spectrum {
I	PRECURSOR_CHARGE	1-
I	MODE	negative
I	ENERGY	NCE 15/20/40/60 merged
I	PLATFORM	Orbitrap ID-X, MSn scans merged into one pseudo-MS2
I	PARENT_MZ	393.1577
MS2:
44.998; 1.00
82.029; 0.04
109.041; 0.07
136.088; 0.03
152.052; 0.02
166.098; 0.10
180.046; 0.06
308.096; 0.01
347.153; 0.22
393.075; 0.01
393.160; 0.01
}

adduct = [M+HCOO]-
candidate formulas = C17H21FN4O3 (-0.8 ppm), C11H22FN8O2P (+2.2 ppm), C10H21FN10OS (-2.7 ppm); 32 CHNOPSFCl formulas within 5 ppm
formula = C17H21FN4O3
groups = alcohol; urea; benzene ring; morpholine; pyrazole; aryl fluoride
smiles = Cn1cc(C2CN(C(=O)NCc3ccc(CO)c(F)c3)CCO2)cn1
